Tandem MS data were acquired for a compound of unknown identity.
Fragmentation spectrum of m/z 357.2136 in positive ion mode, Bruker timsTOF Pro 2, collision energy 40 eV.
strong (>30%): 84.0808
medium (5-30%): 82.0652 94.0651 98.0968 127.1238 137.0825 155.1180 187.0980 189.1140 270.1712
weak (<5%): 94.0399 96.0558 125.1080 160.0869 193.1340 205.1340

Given [M+H]+, one obtains M = 357.2136 - 1.0073 = 356.2063 Da.
Formula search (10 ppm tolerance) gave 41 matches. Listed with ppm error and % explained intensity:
C17H24N8O -2.8 ppm, 100%
C19H27F3N2O -3.4 ppm, 94%
C17H29FN4OS +4.8 ppm, 97%
C14H25FN8O2 -6.0 ppm, 97%
C12H24N10O3 +8.5 ppm, 97%
Top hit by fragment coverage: C17H24N8O [-2.8 ppm, RDBE 10]
Fragment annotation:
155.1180 C8H15N2O+, loss of C9H10N6
127.1238 C7H15N2+, loss of C10H10N6O
98.0968 C6H12N+, loss of C11H13N7O
84.0808 C5H10N+, loss of C12H15N7O; tetrahydropyridinium (piperidine type)
82.0652 C5H8N+, loss of C12H17N7O
Pieces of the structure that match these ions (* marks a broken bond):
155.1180 *CN(C*)C1CCCN(C)C1=O
127.1238 *N1CC2CN(*)CC2(C)C1
These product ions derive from CN1CCCC(N2CC3CN(c4nccn5nnnc45)CC3(C)C2)C1=O, molecular formula C17H24N8O.
